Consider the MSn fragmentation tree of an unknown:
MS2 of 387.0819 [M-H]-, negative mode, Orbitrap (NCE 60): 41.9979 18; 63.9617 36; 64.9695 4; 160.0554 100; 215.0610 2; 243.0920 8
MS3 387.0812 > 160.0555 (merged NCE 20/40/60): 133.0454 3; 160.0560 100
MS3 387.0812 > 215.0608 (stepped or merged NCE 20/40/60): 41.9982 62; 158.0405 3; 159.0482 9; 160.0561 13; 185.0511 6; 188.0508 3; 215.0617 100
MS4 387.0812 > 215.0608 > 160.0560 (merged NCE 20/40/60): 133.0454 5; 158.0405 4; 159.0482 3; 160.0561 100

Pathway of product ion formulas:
C19H16FN2O4S- -(C12H4FN2O2)-> C7H12O2S-
Provide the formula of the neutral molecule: C19H17FN2O4S. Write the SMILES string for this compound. O=C(c1cc(-c2ccc(F)cc2)c[nH]1)N1CC(S(=O)(=O)Cc2ccco2)C1.
